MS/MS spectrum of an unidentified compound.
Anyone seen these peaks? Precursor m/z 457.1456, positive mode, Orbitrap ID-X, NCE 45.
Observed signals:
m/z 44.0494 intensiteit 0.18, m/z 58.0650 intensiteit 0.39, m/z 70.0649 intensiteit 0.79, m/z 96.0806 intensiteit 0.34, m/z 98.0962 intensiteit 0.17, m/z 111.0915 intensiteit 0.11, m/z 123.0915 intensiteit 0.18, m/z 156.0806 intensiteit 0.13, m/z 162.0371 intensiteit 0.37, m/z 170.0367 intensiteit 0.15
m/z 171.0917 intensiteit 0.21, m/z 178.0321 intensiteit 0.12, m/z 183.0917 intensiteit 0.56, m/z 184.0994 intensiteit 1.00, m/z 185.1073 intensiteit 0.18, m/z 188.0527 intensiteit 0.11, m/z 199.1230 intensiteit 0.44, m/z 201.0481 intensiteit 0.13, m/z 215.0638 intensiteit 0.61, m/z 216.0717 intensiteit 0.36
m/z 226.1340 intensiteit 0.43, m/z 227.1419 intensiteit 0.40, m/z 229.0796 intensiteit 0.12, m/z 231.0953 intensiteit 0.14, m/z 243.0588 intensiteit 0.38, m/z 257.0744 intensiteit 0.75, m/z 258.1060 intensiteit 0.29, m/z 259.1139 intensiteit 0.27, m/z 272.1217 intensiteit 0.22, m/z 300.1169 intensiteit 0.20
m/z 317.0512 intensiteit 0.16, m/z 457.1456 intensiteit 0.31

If [M+H]+ is correct, the neutral compound is 457.1456 - 1.0073 = 456.1383 Da.
160 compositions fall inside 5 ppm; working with C23H25ClN4O2S (-0.8 ppm; RDBE 13).
Going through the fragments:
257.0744 C14H13N2OS+, loss of C9H13ClN2O
243.0588 C13H11N2OS+, loss of C10H15ClN2O
226.1340 C14H16N3+, loss of C9H10ClNO2S
215.0638 C12H11N2S+, loss of C11H15ClN2O2
199.1230 C13H15N2+, loss of C10H11ClN2O2S
184.0994 C12H12N2+, loss of C11H14ClN2O2S
183.0917 C12H11N2+, loss of C11H15ClN2O2S
70.0649 C4H8N+, loss of C19H18ClN3O2S
58.0650 C3H8N+, loss of C20H18ClN3O2S
Which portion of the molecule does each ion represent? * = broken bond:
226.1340 *C1=NC2(CCN(C)CC2)N=C1c1ccccc1
199.1230 *C(=NC1(*)CCN(C)CC1)c1ccccc1
The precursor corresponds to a C23H25ClN4O2S species with structure C(SC1=NC2(CCN(C)CC2)N=C1c1ccccc1)C(=O)Nc1ccc(OC)c(Cl)c1.
